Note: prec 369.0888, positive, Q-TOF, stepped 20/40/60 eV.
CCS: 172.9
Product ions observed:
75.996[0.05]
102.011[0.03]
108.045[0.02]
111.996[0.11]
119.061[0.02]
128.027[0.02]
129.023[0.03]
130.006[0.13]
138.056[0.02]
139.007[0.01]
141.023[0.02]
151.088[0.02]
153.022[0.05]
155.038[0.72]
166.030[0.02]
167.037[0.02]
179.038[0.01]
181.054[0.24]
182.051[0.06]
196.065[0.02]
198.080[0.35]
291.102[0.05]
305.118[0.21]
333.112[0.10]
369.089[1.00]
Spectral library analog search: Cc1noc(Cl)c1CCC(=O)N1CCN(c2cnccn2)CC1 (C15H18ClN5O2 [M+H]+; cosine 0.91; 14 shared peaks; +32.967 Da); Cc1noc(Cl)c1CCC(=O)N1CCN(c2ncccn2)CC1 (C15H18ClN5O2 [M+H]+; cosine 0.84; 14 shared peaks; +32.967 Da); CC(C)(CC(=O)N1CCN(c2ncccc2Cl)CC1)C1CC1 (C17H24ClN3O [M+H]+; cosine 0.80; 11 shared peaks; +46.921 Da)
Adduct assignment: [M+H]+
Empirical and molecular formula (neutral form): C16H18Cl2N4O2
Determine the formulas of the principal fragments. 333.112 C16H18ClN4O2+, 305.118 C15H18ClN4O+, 291.102 C14H16ClN4O+, 130.006 C5H5ClNO+, 111.996 C5H3ClN+
Detected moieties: amide; pyridine; piperazine; aryl chloride
Annotated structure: O=C(CCc1c(C)noc1Cl)N1CCN(c2ccc(Cl)cn2)CC1
